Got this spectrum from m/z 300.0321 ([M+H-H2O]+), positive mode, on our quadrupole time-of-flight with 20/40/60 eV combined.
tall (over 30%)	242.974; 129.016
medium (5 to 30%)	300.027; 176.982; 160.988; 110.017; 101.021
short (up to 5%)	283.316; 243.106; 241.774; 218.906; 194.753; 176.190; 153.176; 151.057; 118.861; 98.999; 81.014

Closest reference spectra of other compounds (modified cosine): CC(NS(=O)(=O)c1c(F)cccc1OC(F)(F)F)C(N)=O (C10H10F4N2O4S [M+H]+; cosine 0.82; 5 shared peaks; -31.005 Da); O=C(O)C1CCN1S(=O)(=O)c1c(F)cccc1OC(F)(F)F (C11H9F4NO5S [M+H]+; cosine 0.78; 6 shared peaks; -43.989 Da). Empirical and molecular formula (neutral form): C10H11F4NO4S. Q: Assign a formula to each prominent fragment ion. 242.974 C7H3F4O3S+, 110.017 C6H3FO+, 81.014 C5H2F+. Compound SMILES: CC(O)CNS(=O)(=O)c1c(F)cccc1OC(F)(F)F. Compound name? 2-fluoro-N-[(2R)-2-hydroxypropyl]-6-(trifluoromethoxy)benzene-1-sulfonamide.
